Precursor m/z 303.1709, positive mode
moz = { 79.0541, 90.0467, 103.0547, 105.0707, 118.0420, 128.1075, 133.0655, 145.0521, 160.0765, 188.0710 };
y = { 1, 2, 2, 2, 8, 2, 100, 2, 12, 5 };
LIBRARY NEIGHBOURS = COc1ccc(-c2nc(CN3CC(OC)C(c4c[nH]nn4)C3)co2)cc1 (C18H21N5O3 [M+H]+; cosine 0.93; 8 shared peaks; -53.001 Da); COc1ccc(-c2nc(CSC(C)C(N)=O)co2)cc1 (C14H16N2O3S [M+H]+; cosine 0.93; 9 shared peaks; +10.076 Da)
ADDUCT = [M+H]+
CANDIDATE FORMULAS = C17H22N2O3 (+1.9 ppm), C11H24F2N2O5 (-5.6 ppm), C15H19FN6 (-6.3 ppm); 20 CHNOPSFCl formulas within 10 ppm
FORMULA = C17H22N2O3
FRAGMENTS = 188.0710 C11H10NO2+; 160.0765 C10H10NO+
SMILES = COc1ccc(-c2nc(CN3CCC(CO)CC3)co2)cc1
INSTRUMENT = Bruker timsTOF Pro 2
COLLISION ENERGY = 40 eV
CCS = 176.8
